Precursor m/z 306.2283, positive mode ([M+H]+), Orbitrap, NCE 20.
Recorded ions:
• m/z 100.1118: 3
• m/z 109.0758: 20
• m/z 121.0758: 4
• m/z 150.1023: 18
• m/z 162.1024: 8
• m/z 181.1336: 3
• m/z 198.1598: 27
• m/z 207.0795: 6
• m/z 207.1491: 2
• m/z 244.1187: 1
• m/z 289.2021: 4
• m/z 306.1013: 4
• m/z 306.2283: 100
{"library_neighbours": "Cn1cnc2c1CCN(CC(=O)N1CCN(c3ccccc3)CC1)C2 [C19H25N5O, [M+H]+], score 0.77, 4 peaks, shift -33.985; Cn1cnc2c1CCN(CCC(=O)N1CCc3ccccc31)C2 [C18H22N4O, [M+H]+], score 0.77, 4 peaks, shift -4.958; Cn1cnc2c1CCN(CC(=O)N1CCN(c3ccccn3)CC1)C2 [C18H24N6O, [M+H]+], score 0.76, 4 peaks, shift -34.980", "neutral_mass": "305.2216", "formula": "C16H27N5O", "fragments": "289.2021 C16H25N4O+, 198.1598 C10H20N3O+, 162.1024 C9H12N3+, 150.1023 C8H12N3+, 109.0758 C6H9N2+", "smiles": "Cn1cncc1C1CN(CC(=O)N2CCCCCC2)CC1N"}
